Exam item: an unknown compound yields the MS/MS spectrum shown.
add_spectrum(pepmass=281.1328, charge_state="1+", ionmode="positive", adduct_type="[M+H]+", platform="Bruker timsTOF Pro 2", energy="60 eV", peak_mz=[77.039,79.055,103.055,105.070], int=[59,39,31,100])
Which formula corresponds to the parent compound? C14H20N2O2S. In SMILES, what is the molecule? CCNC(=O)NC(=O)C(C)SCc1ccccc1C. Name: 3-ethyl-1-(2-{[(2-methylphenyl)methyl]sulfanyl}propanoyl)urea.
